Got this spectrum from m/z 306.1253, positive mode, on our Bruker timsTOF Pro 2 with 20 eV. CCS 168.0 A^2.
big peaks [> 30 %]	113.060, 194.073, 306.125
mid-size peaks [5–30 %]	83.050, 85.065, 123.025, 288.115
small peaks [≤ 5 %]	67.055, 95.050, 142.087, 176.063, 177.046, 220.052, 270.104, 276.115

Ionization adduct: [M+H]+. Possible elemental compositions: C15H16FN3O3 (+1.5 ppm), C11H20F4NO2P (+4.1 ppm), C10H17ClFN7O (+4.3 ppm), C7H21ClFN7OS (-6.8 ppm); 41 CHNOPSFCl formulas within 10 ppm. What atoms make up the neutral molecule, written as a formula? C15H16FN3O3. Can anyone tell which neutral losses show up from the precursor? H2O (water) to 288.115. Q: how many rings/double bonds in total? 9. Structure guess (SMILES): c1cccc(F)c1-c1nc(CNC(=O)C2COC(C)C2)no1. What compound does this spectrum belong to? N-{[5-(2-fluorophenyl)-1,2,4-oxadiazol-3-yl]methyl}-5-methyloxolane-3-carboxamide.
